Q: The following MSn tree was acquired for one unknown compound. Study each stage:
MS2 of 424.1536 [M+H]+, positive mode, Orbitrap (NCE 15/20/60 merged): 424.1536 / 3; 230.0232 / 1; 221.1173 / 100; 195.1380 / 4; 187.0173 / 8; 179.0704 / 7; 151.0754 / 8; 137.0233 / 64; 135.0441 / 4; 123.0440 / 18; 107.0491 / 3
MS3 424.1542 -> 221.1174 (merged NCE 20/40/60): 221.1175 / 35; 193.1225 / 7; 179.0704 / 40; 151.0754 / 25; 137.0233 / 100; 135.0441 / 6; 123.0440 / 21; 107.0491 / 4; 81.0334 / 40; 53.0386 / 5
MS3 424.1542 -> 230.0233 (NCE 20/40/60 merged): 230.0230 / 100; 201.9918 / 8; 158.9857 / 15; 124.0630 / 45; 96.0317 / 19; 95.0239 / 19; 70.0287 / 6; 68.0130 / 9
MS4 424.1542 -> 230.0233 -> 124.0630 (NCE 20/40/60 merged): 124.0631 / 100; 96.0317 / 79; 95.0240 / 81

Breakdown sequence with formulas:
C19H26N3O6S+ -(C6H9N3O3S)-> C13H17O3+
C19H26N3O6S+ -(C12H18O2)-> C7H8N3O4S+ -(CNO3S)-> C6H8N2O+
formula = C19H25N3O6S
smiles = CCCOc1ccc(C(=O)NS(=O)(=O)c2cnn3c2OCCC3)c(OCCC)c1
